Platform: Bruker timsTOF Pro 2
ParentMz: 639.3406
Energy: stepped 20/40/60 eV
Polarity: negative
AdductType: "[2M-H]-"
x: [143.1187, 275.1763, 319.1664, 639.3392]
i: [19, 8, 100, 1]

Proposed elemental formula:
C17H24N2O4
What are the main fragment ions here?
319.1664 C17H23N2O4-; 275.1763 C16H23N2O2-; 143.1187 C7H15N2O-
Can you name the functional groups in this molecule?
carboxylic acid, amide, benzene ring
Proposed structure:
CC(NC(=O)CCc1ccc(C(=O)O)cc1)C(=O)NC(C)(C)C
